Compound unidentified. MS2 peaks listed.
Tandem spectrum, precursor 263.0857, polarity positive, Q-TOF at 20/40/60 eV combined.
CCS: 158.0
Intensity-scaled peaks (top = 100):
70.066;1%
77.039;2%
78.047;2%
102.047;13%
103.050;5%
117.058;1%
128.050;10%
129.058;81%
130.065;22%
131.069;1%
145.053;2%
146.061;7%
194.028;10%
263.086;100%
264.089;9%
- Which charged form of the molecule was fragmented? [M+H]+
- What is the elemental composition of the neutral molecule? C13H14N2O2S
- Please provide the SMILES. C1CCN(S(=O)(=O)c2cccc3ncccc23)C1
- Name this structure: 5-(pyrrolidine-1-sulfonyl)quinoline
